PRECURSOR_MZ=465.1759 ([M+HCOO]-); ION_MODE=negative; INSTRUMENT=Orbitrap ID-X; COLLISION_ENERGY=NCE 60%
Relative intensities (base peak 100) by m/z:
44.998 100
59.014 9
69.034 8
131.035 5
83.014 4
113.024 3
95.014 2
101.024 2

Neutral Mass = 420.1784
Precursor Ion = C23H29O10-
Fragments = 69.034 C4H5O-, 59.014 C2H3O2-, 44.998 CHO2-
Diagnostic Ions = 59.014 = acetate or sugar cross-ring ion
Formula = C22H28O8
Rdbe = 9
Class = Lipids and lipid-like molecules / Prenol lipids
Np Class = Terpenoids > Sesquiterpenoids
Groups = ester, lactone, alcohol
Smiles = C=C1C(=O)OC2C=C(C)C(OC(C)=O)CC=C(C)CC(OC(=O)C(=CCO)CO)C12
Reported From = Schkuhria pinnata, Eupatorium cannabinum and 9 more
